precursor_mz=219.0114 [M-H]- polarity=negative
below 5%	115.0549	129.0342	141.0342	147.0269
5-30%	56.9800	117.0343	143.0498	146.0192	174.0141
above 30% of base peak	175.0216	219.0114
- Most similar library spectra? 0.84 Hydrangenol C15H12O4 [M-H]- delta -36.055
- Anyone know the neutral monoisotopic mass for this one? 220.0194
- Formula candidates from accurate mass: C5H11Cl2FN2O2 (+2.3 ppm), C11H8O3S (-3.4 ppm), C5H7F3O6 (-3.6 ppm); 10 CHNOPSFCl formulas within 5 ppm
- Which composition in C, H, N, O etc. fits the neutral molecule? C11H8O3S
- Contained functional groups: carboxylic acid; phenol; benzene ring; thiophene
- In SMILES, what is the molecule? OC(=O)c1ccc(-c2ccc(O)cc2)s1
- Which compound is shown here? 5-(4-Hydroxyphenyl)thiophene-2-carboxylic Acid
- MS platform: Orbitrap ID-X
- CE: NCE 20/30/60 merged
